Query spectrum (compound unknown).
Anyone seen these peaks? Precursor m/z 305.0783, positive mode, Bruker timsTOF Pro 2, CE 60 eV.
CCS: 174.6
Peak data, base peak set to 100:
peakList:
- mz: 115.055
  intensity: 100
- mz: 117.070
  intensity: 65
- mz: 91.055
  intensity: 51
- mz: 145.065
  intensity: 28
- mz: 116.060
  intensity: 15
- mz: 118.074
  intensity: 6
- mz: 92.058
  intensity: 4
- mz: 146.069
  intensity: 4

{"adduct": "[M+H]+", "neutral_mass": "304.0704", "precursor_ion": "C15H17N2OS2+", "fragments": "117.070 C9H9+, 115.055 C9H7+, 91.055 C7H7+", "diagnostic_ions": "91.055 = benzyl/tropylium", "formula": "C15H16N2OS2", "rdbe": "9", "groups": "amide, thioether, benzene ring, thiazole", "smiles": "CSc1sc(NC(=O)c2ccc3c(c2)CCC3)nc1C", "name": "N-[4-methyl-5-(methylsulfanyl)-1,3-thiazol-2-yl]-2,3-dihydro-1H-indene-5-carboxamide"}
